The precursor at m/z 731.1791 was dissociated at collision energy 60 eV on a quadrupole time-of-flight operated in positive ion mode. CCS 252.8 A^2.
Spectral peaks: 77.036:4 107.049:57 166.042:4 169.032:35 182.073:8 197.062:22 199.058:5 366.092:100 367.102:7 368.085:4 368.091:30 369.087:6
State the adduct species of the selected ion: [2M+H]+. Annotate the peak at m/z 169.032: C8H9O2S+. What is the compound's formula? C18H20ClNO3S. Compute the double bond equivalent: 9. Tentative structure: CS(=O)(=O)c1ccc(CN2CCOC(c3ccc(Cl)cc3)C2)cc1.
